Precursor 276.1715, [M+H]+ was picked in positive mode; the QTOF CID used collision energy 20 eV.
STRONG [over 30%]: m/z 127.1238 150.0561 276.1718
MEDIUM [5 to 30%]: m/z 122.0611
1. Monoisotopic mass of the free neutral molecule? 275.1634
2. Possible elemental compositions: C12H22FN3O3 (-1.1 ppm), C15H21N3O2 (+3.1 ppm), C10H21F4N3O (+7.8 ppm); 9 CHNOPSFCl formulas within 10 ppm
3. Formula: C15H21N3O2
4. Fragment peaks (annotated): 150.0561 C8H8NO2+; 127.1238 C7H15N2+; 122.0611 C7H8NO+
5. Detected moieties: amide; tertiary amine; pyridine; pyrrolidine
6. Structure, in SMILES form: Cc1cccn(CC(=O)N2CC3CN(C)CC3C2)c1=O
7. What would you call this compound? 1-{2-[(3aR,6aS)-5-methyl-octahydropyrrolo[3,4-c]pyrrol-2-yl]-2-oxoethyl}-3-methyl-1,2-dihydropyridin-2-one
